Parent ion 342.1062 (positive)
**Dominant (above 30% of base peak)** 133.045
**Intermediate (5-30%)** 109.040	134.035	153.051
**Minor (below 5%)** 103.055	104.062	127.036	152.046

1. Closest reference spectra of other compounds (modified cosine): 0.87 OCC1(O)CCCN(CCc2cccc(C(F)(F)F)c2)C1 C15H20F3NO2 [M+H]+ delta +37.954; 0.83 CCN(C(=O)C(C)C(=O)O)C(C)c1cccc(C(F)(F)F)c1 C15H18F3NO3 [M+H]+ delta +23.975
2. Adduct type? [M+H]+
3. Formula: C15H14F3N3O3
4. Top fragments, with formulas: 153.051 C9H7F2+; 134.035 C6H4N3O+; 109.040 C5H5N2O+
5. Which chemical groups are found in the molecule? carboxylic acid; amide; benzene ring; pyrazole; trifluoromethyl
6. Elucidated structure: CC(NC(=O)c1c(C(=O)O)cnn1C)c1ccccc1C(F)(F)F
7. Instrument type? Bruker timsTOF Pro 2
8. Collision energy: 60 eV
9. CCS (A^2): 169.0
